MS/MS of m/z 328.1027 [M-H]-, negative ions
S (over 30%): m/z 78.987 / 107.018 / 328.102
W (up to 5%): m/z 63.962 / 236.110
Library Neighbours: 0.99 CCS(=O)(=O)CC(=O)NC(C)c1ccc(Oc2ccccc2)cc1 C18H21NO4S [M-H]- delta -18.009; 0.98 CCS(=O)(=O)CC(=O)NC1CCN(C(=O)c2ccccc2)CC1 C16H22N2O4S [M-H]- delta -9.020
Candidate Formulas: C15H20FNO4S (+0.8 ppm), C15H15N5O4 (-7.4 ppm), C15H17F2NO5 (+7.6 ppm), C13H19F4NO2S (+8.2 ppm); 52 CHNOPSFCl formulas within 10 ppm
Formula: C15H20FNO4S
Groups: amide, sulfone, benzene ring, aryl fluoride
Smiles: CCS(=O)(=O)CC(=O)NCC1CCOC1c1ccc(F)cc1
Instrument: Bruker timsTOF Pro 2
Collision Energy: 20 eV
Ccs: 175.5
